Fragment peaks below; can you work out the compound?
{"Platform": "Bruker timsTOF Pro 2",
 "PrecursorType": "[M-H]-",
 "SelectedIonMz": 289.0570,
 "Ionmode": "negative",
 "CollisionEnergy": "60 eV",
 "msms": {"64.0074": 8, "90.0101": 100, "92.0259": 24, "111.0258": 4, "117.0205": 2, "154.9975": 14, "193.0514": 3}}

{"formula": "C13H11FN4OS", "smiles": "COc1ccc(CSc2ncc(C#N)c(N)n2)cc1F"}
